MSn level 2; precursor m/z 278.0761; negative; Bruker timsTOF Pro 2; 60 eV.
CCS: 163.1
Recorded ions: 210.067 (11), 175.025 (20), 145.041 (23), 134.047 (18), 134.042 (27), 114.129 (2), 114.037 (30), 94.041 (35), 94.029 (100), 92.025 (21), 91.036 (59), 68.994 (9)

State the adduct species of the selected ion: [M-H]-. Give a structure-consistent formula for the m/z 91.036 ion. C4H5F2-. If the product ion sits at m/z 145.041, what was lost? C2H6F3NO2. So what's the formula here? C10H12F3N3O3. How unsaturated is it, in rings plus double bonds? 5. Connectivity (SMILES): CC(CC(=O)Nc1ccn(CC(=O)O)n1)C(F)(F)F.
